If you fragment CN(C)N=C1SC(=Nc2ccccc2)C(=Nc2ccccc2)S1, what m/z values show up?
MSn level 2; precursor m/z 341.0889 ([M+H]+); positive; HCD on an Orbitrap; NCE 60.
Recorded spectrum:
Major [over 30%]: 95.0489	104.0492
Moderate [5 to 30%]: 77.0383	105.0444	136.0214
Minor [up to 5%]: 53.0384
